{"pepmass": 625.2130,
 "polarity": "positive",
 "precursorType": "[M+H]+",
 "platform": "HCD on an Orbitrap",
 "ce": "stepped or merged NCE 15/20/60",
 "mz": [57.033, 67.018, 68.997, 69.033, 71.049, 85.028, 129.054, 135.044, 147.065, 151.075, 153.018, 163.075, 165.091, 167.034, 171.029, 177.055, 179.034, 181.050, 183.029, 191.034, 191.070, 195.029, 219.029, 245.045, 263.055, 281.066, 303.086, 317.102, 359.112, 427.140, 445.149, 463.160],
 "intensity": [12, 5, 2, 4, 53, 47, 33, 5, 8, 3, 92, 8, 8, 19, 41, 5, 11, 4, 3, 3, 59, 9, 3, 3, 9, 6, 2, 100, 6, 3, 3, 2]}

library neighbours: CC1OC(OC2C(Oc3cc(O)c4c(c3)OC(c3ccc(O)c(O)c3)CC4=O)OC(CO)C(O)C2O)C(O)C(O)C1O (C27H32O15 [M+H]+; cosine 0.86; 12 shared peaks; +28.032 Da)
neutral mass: 624.2054
formula: C29H36O15
fragments: 317.102 C17H17O6+; 191.070 C11H11O3+; 171.029 C7H7O5+; 167.034 C8H7O4+; 153.018 C7H5O4+; 129.054 C6H9O3+; 85.028 C4H5O2+; 71.049 C4H7O+
rdbe: 12
class: Flavonoid glycosides
smiles: COc1ccc(C=CC(=O)c2c(O)cc(OC3OC(COC4OC(C)C(O)C(O)C4O)C(O)C(O)C3O)cc2OC)cc1O
name: Hesperidin methylchalcone
